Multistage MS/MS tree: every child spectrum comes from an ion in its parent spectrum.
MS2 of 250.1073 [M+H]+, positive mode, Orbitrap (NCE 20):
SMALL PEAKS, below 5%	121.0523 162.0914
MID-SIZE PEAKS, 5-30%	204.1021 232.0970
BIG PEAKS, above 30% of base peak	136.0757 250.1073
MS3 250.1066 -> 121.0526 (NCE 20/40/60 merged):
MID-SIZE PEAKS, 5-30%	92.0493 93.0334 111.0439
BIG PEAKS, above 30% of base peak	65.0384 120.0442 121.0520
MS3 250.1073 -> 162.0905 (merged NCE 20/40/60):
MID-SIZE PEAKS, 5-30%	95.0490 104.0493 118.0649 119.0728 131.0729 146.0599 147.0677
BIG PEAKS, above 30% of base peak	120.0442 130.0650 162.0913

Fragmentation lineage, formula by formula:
C13H16NO4+ -(C6H9O3)-> C7H7NO+
C13H16NO4+ -(C3H4O3)-> C10H12NO+
Predicted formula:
C13H15NO4
SMILES:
COc1ccccc1N1CC(C(=O)O)CCC1=O
